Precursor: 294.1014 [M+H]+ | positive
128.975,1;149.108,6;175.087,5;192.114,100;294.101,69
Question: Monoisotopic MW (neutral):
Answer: 293.0931
Question: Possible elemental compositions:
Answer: C9H19ClF3N3S (+0.3 ppm), C11H19NO6S (+2.8 ppm), C14H16ClN3O2 (+3.5 ppm), C11H17ClF5N (-9.7 ppm), C15H11N5O2 (+9.7 ppm); 37 CHNOPSFCl formulas within 10 ppm
Question: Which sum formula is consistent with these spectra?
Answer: C14H16ClN3O2
Question: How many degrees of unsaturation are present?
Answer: 8
Question: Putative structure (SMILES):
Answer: n1[nH]c(C)cc1C1CCCN(C(=O)c2ccc(Cl)o2)C1
Question: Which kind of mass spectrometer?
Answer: Bruker timsTOF Pro 2
Question: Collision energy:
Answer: 20 eV
Question: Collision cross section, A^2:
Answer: 166.0
